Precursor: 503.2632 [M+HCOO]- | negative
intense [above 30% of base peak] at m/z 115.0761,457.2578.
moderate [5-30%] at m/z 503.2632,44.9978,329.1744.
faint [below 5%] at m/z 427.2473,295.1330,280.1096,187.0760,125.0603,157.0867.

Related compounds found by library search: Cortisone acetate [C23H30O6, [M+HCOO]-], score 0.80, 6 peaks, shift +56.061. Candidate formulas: C28H39FO2S (-1.1 ppm), C26H33F3N4 (-1.6 ppm), C27H38O6 (-4.0 ppm), C17H35N10O3P (+4.1 ppm); 56 CHNOPSFCl formulas within 5 ppm. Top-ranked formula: C27H38O6. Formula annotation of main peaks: 457.2578 C27H37O6-, 427.2473 C26H35O5-, 329.1744 C20H25O4-, 115.0761 C6H11O2-, 44.9978 CHO2-. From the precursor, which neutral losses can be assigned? CH2O2 (formic acid from the adduct) to 457.2578. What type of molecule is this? Pregnane steroids. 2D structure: CC(C)(C)CC(=O)OCC(=O)C1(O)CCC2C3CCC4=CC(=O)C=CC4(C)C3C(O)CC21C. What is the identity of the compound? prednisolone tebutate. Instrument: Orbitrap ID-X. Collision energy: stepped or merged NCE 15/20/60.
